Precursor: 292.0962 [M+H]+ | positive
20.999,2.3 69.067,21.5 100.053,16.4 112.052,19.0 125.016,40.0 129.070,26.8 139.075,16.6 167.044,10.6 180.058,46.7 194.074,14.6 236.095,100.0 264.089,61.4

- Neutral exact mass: 291.0887
- Suggest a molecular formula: C13H14ClN5O
- Anything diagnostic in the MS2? 125.016 = chlorobenzyl
- 2D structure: C1C(Cc2ccccc2Cl)CN1C(=O)Cn1cnnn1
- Structure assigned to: 1-{3-[(2-chlorophenyl)methyl]azetidin-1-yl}-2-(1H-1,2,3,4-tetrazol-1-yl)ethan-1-one
- Instrument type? Bruker timsTOF Pro 2
- Collision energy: 20 eV
- CCS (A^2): 261.6
